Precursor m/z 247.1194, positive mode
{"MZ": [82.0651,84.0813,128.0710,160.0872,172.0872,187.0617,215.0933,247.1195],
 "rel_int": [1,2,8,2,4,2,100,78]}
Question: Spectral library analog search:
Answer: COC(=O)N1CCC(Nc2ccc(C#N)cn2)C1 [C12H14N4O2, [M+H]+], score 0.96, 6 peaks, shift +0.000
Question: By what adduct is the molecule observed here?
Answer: [M+H]+
Question: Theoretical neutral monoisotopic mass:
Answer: 246.1117
Question: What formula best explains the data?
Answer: C12H14N4O2
Question: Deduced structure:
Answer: COC(=O)N1CCC(Nc2ncccc2C#N)C1
Question: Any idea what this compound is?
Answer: methyl 3-[(3-cyanopyridin-2-yl)amino]pyrrolidine-1-carboxylate
Question: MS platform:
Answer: Bruker timsTOF Pro 2
Question: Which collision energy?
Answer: 20 eV
Question: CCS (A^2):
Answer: 153.0
